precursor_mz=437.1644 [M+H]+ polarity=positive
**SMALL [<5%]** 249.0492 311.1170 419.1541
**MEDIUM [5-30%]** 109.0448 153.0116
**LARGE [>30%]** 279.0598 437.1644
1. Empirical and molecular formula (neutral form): C20H25FN4O4S
2. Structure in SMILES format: CCOC(=O)N1CCN(C(=O)CSc2ncc(CO)n2Cc2ccc(F)cc2)CC1
3. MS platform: Orbitrap ID-X
4. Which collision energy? NCE 20
